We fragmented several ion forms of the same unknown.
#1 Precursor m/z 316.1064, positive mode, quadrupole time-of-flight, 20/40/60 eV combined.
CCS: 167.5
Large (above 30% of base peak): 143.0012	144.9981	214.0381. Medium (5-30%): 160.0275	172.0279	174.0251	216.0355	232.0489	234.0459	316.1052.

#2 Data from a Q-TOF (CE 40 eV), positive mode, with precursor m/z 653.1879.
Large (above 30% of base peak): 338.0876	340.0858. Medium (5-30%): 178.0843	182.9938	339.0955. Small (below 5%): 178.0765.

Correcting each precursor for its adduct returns 315.0991 from 316.1064 as [M+H]+; 315.0993 from 653.1879 as [2M+Na]+.
{"formula": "C13H18ClN3O4", "fragments": "from the [2M+Na]+ precursor, 338.0876 C13H18ClN3NaO4+; 178.0843 C8H13NNaO2+", "smiles": "Cn1cc(Cl)c(C(=O)N(CCC(=O)O)C2CCOCC2)n1"}
